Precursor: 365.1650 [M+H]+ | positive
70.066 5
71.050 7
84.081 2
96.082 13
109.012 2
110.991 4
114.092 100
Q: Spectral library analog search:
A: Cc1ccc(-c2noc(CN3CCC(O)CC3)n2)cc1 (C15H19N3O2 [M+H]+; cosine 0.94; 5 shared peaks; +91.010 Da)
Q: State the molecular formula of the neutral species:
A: C17H24N4O3S
Q: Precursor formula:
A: C17H25N4O3S+
Q: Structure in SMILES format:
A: CCCN(Cc1nnc(-c2cccs2)o1)C(=O)CN1CCC(O)CC1
Q: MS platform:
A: Bruker timsTOF Pro 2
Q: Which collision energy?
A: 60 eV
Q: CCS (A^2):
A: 192.5
